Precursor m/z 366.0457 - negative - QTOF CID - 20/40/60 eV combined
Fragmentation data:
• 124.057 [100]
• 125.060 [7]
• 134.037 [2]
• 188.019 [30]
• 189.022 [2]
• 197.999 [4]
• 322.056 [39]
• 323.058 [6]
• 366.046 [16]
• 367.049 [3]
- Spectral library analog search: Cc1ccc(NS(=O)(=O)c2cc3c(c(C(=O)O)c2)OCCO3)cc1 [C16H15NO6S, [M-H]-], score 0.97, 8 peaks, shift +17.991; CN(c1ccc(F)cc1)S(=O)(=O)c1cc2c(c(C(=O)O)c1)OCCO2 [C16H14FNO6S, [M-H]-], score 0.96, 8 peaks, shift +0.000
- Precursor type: [M-H]-
- How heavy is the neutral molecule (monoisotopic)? 367.0526
- Which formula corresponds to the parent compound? C16H14FNO6S
- Exercise: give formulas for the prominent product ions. 322.056 C15H13FNO4S-, 188.019 C7H7FNO2S-, 124.057 C7H7FN-
- Identify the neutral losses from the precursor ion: CO2 (carbon dioxide) to 322.056
- Functional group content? carboxylic acid; aniline nitrogen; sulfonamide; benzene ring; aryl fluoride
- Known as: 7-[(5-fluoro-2-methylphenyl)sulfamoyl]-2,3-dihydro-1,4-benzodioxine-5-carboxylic acid
- Best-matching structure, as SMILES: Cc1ccc(F)cc1NS(=O)(=O)c1cc2c(c(C(=O)O)c1)OCCO2
